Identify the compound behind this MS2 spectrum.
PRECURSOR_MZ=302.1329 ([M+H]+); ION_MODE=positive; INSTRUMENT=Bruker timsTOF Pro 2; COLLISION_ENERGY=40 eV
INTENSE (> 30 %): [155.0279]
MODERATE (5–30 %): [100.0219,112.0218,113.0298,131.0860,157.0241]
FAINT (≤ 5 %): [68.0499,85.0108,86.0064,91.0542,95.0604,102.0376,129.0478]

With [M+H]+ as the ion type, we get M = 302.1329 - 1.0073 = 301.1256.
Candidates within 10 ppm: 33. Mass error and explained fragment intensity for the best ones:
C13H20FN3O2S -1.3 ppm, 96%
C16H19N3OS +2.5 ppm, 96%
C15H21ClFNO2 +3.8 ppm, 71%
C13H23N3OS2 -8.7 ppm, 96%
C16H19N3OS and C13H23N3OS2 tie on the fragments. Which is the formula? C16H19N3OS (+2.5 ppm, RDBE 9).
Fragment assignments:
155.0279 C6H7N2OS+, loss of C10H13N
131.0860 C10H11+, loss of C6H9N3OS
113.0298 C5H7NS+, loss of C11H13N2O
112.0218 C5H6NS+, loss of C11H14N2O
100.0219 C4H6NS+, loss of C12H14N2O
Correct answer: Cc1ncsc1CNC(=O)NC1CCc2ccccc2C1 with formula C16H19N3OS
